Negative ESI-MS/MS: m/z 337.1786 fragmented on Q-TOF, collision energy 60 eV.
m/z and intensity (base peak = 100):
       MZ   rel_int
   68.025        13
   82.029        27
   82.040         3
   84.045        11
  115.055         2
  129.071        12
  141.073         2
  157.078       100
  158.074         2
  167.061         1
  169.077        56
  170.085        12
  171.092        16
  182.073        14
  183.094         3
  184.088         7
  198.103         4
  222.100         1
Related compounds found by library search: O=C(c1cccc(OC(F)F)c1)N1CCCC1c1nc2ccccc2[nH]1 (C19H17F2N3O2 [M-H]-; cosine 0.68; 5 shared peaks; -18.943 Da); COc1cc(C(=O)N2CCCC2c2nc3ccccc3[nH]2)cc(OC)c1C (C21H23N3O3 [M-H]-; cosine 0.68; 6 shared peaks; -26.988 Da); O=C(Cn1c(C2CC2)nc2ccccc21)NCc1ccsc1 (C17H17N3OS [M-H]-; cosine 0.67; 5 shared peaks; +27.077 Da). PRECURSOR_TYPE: [M-H]-. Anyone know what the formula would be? C18H22N6O. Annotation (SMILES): C1(O)(Cn2ccnn2)CCN(Cc2cn[nH]c2-c2cccc(C)c2)C1.
